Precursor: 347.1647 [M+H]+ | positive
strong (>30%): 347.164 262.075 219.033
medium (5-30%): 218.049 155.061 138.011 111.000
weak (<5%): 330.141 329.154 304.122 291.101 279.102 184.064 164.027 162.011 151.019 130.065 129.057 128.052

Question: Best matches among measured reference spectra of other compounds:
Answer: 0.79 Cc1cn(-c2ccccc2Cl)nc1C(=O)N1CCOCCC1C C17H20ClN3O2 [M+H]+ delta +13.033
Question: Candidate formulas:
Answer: C18H25F3OS (-1.1 ppm), C18H23ClN4O (+4.0 ppm), C15H26F4O2S (-4.5 ppm), C20H26O3S (-8.2 ppm); 63 CHNOPSFCl formulas within 10 ppm
Question: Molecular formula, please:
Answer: C18H23ClN4O
Question: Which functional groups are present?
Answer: amide, secondary amine, benzene ring, piperazine, pyrazole, aryl chloride
Question: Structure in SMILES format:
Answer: c1ccc(Cl)c(-n2cc(C)c(C(=O)N3CCNC(C(C)C)C3)n2)c1
Question: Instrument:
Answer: Bruker timsTOF Pro 2
Question: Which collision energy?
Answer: stepped 20/40/60 eV
